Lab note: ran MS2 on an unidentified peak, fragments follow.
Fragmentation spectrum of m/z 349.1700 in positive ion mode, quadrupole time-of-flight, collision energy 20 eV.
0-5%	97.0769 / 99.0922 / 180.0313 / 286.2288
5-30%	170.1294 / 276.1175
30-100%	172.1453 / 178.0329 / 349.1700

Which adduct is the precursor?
[M+H]+
Chemical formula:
C17H24N4O2S
Tentative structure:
CCNC(=O)CN1CCN(Cc2nc(-c3ccsc3)oc2C)CC1
